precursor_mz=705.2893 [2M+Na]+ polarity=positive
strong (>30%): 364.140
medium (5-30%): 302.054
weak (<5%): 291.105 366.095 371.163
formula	C17H19N5O3
precursor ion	C34H38N10NaO6+
smiles	CCn1nc(C)cc1-c1nc(CC(=O)Nc2ccccc2OC)no1
instrument	Bruker timsTOF Pro 2
collision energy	60 eV
ccs	264.1
